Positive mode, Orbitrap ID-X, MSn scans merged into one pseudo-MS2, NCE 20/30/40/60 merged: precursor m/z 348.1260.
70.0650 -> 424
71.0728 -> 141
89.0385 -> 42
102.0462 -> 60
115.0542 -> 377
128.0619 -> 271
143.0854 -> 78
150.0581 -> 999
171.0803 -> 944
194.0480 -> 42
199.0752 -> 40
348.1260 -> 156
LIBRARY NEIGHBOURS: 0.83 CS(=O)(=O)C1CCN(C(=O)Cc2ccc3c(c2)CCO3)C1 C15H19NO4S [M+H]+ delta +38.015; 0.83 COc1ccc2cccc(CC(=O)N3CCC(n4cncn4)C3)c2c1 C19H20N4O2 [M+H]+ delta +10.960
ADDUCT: [M+H]+
FORMULA: C18H21NO4S
FRAGMENTS: 171.0803 C12H11O+; 150.0581 C5H12NO2S+; 70.0650 C4H8N+
GROUPS: amide; sulfone; benzene ring; pyrrolidine; furan
SMILES: c1c2c(cc3c(CC(=O)N4CCC(S(C)(=O)=O)C4)coc13)CCC2
